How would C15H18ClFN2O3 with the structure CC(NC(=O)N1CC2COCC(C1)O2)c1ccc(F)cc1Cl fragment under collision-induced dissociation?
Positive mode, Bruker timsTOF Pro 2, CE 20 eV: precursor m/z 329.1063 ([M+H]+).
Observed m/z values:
130.0871	999	C6H12NO2+
156.0661	91	C7H10NO3+
157.0218	52	C8H7ClF+
173.0926	147	C7H13N2O3+
329.1074	47	C15H19ClFN2O3+
CCS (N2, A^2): 170.3
